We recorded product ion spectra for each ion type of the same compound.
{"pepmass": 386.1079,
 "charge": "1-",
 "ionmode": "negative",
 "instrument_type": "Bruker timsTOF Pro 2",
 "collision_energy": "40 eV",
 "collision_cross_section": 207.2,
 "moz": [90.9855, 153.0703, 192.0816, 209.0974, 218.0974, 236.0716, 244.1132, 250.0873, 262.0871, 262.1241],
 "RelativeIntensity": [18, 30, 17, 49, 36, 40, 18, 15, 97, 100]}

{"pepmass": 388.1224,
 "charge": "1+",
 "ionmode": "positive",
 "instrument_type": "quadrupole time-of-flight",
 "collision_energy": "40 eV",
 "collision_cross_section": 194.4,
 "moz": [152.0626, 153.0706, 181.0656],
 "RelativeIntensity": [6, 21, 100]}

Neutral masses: 387.1152 from 386.1079 as [M-H]-, 387.1151 from 388.1224 as [M+H]+.
formula	C20H21NO5S
fragments	from the [M-H]- precursor, 262.1241 C18H16NO-, 262.0871 C17H12NO2-, 236.0716 C15H10NO2-, 218.0974 C16H12N-, 153.0703 C12H9-
smiles	COC(=O)C1(NC(=O)c2ccc(-c3ccccc3)cc2)CCS(=O)(=O)CC1
